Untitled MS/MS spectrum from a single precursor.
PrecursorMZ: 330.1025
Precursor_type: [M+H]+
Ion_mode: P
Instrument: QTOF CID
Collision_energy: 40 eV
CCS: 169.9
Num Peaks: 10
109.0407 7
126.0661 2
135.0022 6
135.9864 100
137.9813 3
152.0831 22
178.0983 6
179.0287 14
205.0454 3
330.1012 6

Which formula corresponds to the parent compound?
C15H15N5O2S
Structural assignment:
c1(OC)ccnc(N2CCN(C(=O)c3sccc3C#N)CC2)n1
